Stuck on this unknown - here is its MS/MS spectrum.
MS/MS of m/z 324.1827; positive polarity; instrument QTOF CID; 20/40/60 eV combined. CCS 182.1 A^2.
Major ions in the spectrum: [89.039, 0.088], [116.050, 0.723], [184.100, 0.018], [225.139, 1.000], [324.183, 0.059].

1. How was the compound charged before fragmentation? [M+H]+
2. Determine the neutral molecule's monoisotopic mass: 323.1746
3. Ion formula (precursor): C18H22N5O+
4. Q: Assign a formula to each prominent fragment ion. 225.139 C15H17N2+; 116.050 C8H6N+; 89.039 C7H5+
5. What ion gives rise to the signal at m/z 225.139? C15H17N2+
6. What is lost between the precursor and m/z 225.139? C3H5N3O
7. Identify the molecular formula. C18H21N5O
8. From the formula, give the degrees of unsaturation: 11
9. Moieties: tertiary amine, nitrile, benzene ring, pyrrolidine
10. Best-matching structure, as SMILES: [nH]1nc(C2C(C3CC3)CCN2Cc2ccc(C#N)cc2)n(C)c1=O
